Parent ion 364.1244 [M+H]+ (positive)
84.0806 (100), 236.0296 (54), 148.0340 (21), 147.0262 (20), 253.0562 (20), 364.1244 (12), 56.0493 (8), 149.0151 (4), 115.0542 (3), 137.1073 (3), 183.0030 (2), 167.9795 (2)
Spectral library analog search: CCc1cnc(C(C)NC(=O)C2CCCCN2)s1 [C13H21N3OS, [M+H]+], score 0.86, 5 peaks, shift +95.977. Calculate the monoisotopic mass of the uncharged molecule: 363.1172. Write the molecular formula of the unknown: C18H22ClN3OS. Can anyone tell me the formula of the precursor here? C18H23ClN3OS+. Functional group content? amide, secondary amine, benzene ring, piperidine, thiazole, aryl chloride. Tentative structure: Cc1sc(C(C)NC(=O)C2CCCCN2)nc1-c1ccc(Cl)cc1. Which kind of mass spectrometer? Orbitrap ID-X, MSn scans merged into one pseudo-MS2. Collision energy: merged NCE 20/30/40/60.
